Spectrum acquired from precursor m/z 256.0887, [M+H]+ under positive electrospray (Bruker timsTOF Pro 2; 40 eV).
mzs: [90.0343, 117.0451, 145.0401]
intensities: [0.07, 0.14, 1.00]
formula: C14H10FN3O
precursor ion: C14H11FN3O+
fragments: 145.0401 C8H5N2O+, 117.0451 C7H5N2+, 90.0343 C6H4N+
smiles: O=C(Nc1ccccc1F)c1cnn2ccccc12
